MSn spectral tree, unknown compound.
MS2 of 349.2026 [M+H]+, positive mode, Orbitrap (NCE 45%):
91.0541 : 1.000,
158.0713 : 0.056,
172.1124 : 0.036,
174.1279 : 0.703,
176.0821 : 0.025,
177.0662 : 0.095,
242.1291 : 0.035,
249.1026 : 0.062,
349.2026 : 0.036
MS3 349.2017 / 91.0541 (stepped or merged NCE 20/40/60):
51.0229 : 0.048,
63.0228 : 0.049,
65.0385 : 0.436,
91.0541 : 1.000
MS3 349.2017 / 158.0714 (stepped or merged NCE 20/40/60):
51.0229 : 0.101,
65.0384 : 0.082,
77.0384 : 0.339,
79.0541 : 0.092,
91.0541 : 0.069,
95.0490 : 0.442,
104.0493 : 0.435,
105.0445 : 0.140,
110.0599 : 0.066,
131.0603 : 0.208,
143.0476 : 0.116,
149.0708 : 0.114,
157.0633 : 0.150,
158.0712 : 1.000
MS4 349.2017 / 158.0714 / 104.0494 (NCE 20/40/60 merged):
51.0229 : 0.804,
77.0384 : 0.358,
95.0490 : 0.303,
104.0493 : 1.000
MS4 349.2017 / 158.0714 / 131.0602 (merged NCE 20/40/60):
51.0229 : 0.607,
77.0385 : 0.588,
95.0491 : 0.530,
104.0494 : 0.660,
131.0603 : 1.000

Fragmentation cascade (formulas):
C21H25N4O+, minus C14H18N4O gives C7H7+
C21H25N4O+, minus C12H17NO gives C9H8N3+, minus C2H2N2 gives C7H6N+
C21H25N4O+, minus C12H17NO gives C9H8N3+, minus CHN gives C8H7N2+
1. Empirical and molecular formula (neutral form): C21H24N4O
2. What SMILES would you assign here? Cc1ccn2cc(C(=O)NC3CCN(Cc4ccccc4)CC3)nc2c1
